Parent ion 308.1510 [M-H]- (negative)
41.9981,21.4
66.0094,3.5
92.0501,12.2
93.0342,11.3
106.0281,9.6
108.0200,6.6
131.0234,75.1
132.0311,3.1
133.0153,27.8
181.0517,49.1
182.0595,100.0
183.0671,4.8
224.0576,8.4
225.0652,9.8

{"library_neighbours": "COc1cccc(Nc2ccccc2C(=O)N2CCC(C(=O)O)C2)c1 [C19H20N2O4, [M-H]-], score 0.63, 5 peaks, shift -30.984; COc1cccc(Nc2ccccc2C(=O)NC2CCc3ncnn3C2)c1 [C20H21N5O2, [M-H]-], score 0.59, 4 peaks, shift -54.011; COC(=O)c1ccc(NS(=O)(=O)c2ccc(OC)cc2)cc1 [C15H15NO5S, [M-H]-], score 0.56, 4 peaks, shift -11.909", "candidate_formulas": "C9H23N7O3S (-0.1 ppm), C9H20F5N5O (-1.7 ppm), C16H23NO5 (+2.1 ppm), C17H19N5O (-2.2 ppm), C9H21ClFN9 (-3.1 ppm); 11 CHNOPSFCl formulas within 5 ppm", "formula": "C17H19N5O", "fragments": "182.0595 C10H6N4-, 181.0517 C10H5N4-, 131.0234 C5HN5-", "rdbe": "11", "smiles": "c1ccc(Oc2nc(NC3CCCCC3)c3[nH]cnc3n2)cc1", "instrument": "Orbitrap ID-X", "collision_energy": "NCE 60"}
